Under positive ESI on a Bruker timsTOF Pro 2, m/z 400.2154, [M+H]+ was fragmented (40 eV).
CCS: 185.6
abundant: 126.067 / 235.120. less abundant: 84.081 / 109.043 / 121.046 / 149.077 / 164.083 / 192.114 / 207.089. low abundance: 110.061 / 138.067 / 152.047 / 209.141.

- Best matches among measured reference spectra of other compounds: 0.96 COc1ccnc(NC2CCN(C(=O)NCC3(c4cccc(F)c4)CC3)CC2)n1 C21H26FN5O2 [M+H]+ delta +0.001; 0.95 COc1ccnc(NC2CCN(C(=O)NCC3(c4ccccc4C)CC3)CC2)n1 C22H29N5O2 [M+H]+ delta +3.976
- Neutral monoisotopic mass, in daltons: 399.2071
- Formula: C21H26FN5O2
- What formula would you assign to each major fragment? 235.120 C11H15N4O2+, 207.089 C9H11N4O2+, 149.077 C10H10F+, 121.046 C8H6F+, 109.043 C7H6F+, 84.081 C5H10N+
- Any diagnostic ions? 109.043 = fluorobenzyl, 84.081 = tetrahydropyridinium (piperidine type)
- Annotated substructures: methoxy; urea; benzene ring; piperidine; pyrimidine; aryl fluoride
- Tentative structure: COc1ccnc(NC2CCN(C(=O)NCC3(c4ccc(F)cc4)CC3)CC2)n1
